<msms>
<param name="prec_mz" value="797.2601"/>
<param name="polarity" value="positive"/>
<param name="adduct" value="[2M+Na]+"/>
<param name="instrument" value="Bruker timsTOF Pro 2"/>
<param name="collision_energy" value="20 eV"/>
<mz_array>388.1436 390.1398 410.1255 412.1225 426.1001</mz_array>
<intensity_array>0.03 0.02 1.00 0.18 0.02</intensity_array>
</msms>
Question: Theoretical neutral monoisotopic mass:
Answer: 387.1350
Question: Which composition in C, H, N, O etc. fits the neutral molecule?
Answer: C20H22ClN3O3
